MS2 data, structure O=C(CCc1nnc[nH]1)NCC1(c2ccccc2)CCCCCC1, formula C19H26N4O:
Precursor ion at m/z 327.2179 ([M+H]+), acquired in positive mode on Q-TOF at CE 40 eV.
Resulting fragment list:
83.0864:76 91.0546:893 95.0859:68 96.0559:798 105.0706:316 117.0698:45 123.0668:46 124.0511:999
CCS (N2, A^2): 185.4
